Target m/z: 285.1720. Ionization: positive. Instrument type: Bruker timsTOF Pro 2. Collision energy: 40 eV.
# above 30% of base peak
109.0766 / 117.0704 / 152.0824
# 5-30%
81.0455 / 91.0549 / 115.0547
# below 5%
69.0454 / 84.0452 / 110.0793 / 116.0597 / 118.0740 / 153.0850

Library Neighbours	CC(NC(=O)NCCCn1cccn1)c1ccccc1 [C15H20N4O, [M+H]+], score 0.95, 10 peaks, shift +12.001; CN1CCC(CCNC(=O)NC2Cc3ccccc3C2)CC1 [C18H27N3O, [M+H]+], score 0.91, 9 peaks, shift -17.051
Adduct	[M+H]+
Formula	C16H20N4O
Rdbe	9
Groups	urea; benzene ring; pyrazole
Name	2-phenyl-N-[3-(1H-pyrazol-1-yl)propyl]azetidine-1-carboxamide
Smiles	O=C(NCCCn1cccn1)N1CCC1c1ccccc1
